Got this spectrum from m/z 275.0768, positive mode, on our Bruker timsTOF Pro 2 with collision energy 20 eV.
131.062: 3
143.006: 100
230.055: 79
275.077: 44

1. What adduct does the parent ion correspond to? [M+H]+
2. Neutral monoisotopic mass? 274.0684
3. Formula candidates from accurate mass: C11H14O8 (+2.4 ppm), C12H13ClF2N2O (+3.9 ppm), C6H16Cl2N6O2 (-6.0 ppm), C15H12ClFN2 (+8.1 ppm), C8H20ClN2O2PS (+8.6 ppm); 39 CHNOPSFCl formulas within 10 ppm
4. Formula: C12H13ClF2N2O
5. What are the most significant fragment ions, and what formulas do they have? 230.055 C11H11ClF2N+
6. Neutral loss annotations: CH3NO (formamide (or NH3 + CO)) to 230.055
7. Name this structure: (2S,4R)-1-[(4-chloro-3-fluorophenyl)methyl]-4-fluoropyrrolidine-2-carboxamide
8. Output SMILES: C1(F)CC(C(N)=O)N(Cc2ccc(Cl)c(F)c2)C1
